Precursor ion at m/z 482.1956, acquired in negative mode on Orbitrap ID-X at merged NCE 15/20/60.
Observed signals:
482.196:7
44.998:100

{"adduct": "[M+HCOO]-", "formula": "C22H24FN7O2", "smiles": "CN1CC(C(=O)N2CCCN(c3ccc4nnc(-c5cccc(F)c5)n4n3)CC2)CC1=O"}
